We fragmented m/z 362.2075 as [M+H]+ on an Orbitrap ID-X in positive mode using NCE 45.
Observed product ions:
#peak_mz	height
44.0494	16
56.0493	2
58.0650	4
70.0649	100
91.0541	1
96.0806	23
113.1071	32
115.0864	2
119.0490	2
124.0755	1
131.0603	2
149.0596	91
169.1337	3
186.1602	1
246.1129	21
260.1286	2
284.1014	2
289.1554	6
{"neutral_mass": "361.2002", "precursor_ion": "C19H28N3O4+", "fragments": "289.1554 C16H21N2O3+; 246.1129 C14H16NO3+; 149.0596 C9H9O2+; 113.1071 C6H13N2+; 96.0806 C6H10N+; 70.0649 C4H8N+; 58.0650 C3H8N+; 44.0494 C2H6N+", "formula": "C19H27N3O4", "rdbe": "8", "groups": "amide; tertiary amine; benzene ring; piperidine", "smiles": "CC(C(=O)NC1CCN(CC(=O)N(C)C)CC1)c1ccc2c(c1)OCO2"}
